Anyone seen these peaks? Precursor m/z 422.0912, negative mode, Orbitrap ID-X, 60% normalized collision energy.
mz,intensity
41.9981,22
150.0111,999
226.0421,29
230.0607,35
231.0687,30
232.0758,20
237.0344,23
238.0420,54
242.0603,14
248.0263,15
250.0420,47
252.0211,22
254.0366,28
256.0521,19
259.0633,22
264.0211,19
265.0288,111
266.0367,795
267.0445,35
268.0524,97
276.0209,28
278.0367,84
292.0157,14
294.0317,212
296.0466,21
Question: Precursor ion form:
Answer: [M-H]-
Question: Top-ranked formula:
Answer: C22H18ClN3O4
Question: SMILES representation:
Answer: CN1CC(=O)N2C(Cc3cc4c(cc3C2c2c[nH]c3ccc(Cl)cc23)OCO4)C1=O
